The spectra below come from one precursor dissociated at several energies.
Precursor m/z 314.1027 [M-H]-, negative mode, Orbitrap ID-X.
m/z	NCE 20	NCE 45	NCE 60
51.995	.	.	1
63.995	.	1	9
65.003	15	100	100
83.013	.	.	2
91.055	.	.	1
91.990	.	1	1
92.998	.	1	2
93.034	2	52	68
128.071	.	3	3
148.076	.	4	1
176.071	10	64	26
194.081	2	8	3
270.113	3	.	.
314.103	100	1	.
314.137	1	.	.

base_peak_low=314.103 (C17H16NO5-); base_peak_high=65.003 (C4HO-)
What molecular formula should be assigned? C17H17NO5
Proposed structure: c1cccc(Oc2ccc(C(=O)N3CCC(C(=O)O)CC3)o2)c1
